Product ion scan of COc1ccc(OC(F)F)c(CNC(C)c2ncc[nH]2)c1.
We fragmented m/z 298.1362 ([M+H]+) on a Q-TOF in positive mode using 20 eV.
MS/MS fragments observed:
mz=230.099 int=34
mz=210.093 int=4
mz=204.083 int=31
mz=187.057 int=100
mz=139.056 int=3
mz=95.061 int=19
mz=69.045 int=3
CCS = 163.9
